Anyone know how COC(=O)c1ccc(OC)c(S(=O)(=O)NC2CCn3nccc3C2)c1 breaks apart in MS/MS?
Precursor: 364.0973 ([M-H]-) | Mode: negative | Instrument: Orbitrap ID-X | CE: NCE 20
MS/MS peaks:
strong (>30%): 364.096
medium (5-30%): 244.027 332.069
weak (<5%): 81.045 106.041 134.072 215.081
